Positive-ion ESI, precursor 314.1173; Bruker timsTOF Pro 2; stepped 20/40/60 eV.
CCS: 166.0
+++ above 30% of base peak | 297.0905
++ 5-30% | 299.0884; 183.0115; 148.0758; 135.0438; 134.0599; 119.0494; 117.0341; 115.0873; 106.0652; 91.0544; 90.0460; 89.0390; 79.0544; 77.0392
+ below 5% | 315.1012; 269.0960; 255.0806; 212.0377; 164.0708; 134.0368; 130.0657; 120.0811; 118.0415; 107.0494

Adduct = [M+H]+
Formula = C13H19N3O4S
Groups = amide, sulfonamide, benzene ring
Name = 5-{ethyl[(methylcarbamoyl)methyl]sulfamoyl}-2-methylbenzamide
Smiles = CCN(CC(=O)NC)S(=O)(=O)c1ccc(C)c(C(N)=O)c1
